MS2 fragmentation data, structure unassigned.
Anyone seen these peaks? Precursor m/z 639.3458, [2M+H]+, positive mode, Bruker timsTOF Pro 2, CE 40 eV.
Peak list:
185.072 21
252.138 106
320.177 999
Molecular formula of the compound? C20H21N3O
Inferred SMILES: CCCc1ccccc1NC(=O)c1cccc(Cn2ccnc2)c1
Best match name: 3-[(1H-imidazol-1-yl)methyl]-N-(2-propylphenyl)benzamide
